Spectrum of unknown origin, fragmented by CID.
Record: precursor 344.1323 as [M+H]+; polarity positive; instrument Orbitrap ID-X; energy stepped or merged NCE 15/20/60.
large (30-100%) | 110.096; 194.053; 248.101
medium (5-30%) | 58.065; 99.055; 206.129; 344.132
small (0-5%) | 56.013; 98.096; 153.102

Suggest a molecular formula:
C14H16F3N5O2
Molecular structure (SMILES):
FC(F)(F)c1nnc(CN2CCCC(COc3ncccn3)C2)o1
